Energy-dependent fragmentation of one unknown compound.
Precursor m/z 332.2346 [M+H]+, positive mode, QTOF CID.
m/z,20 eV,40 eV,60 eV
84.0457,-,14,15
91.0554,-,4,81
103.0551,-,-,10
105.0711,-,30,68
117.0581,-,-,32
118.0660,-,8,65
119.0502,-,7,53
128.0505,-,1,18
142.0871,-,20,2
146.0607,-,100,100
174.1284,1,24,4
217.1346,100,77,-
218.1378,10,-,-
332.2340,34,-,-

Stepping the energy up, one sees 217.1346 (C13H17N2O+) lose its lead to 146.0607 (C9H8NO+).
{"fragments": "217.1346 C13H17N2O+; 174.1284 C12H16N+; 146.0607 C9H8NO+; 142.0871 C7H12NO2+; 128.0505 C9H6N+; 119.0502 C8H7O+; 118.0660 C8H8N+; 117.0581 C8H7N+", "formula": "C19H29N3O2", "name": "2,6-dimethyl-N-({2-[(pyrrolidin-1-yl)methyl]phenyl}methyl)morpholine-4-carboxamide", "smiles": "c1(CN2CCCC2)ccccc1CNC(=O)N1CC(C)OC(C)C1"}
